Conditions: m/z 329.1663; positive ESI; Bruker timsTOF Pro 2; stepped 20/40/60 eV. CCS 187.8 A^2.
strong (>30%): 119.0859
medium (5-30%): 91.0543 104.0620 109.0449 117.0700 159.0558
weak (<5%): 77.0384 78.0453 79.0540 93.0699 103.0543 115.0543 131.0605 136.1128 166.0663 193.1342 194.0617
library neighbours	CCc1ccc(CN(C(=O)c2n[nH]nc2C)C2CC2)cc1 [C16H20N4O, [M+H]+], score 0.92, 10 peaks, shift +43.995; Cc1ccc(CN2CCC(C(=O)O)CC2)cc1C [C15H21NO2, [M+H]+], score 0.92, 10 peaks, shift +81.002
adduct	[M+H]+
neutral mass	328.1587
formula	C19H21FN2O2
fragments	119.0859 C9H11+, 117.0700 C9H9+, 91.0543 C7H7+
diagnostic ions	109.0449 = fluorobenzyl; 91.0543 = benzyl/tropylium; 77.0384 = phenyl
smiles	CCc1ccc(CNC(=O)CNC(=O)Cc2cccc(F)c2)cc1
